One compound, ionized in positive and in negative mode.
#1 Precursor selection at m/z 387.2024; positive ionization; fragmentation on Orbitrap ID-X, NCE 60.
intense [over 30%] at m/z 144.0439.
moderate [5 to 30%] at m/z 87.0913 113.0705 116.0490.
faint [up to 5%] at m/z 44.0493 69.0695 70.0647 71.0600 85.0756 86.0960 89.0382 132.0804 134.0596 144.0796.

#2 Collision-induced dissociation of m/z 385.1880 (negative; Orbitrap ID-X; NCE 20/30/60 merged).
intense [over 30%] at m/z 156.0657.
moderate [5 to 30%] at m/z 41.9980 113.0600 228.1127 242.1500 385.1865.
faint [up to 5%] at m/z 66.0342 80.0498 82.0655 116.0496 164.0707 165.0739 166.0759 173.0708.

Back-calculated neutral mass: 386.1951 from 387.2024 as [M+H]+; 386.1953 from 385.1880 as [M-H]-.
Question: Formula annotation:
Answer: C20H26N4O4
Question: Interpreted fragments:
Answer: from the [M-H]- precursor, 242.1500 C11H20N3O3-; 41.9980 CNO-
Question: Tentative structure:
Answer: CCC(C)C(NC(=O)N1CCN(C(=O)c2cc3ccccc3[nH]2)CC1)C(=O)O
